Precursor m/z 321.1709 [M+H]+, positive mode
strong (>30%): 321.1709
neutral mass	320.1637
candidate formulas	C19H20N4O (-0.3 ppm), C13H25ClF4N2 (-1.9 ppm), C14H20F4N4 (+3.8 ppm), C12H17FN10 (+4.5 ppm); 15 CHNOPSFCl formulas within 5 ppm
formula	C19H20N4O
smiles	c1ccc2oc(C3CCCN(c4ccnc(C5CC5)n4)C3)nc2c1
name	2-[1-(2-Cyclopropylpyrimidin-4-yl)piperidin-3-yl]-1,3-benzoxazole
instrument	Orbitrap ID-X
collision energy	NCE 20%
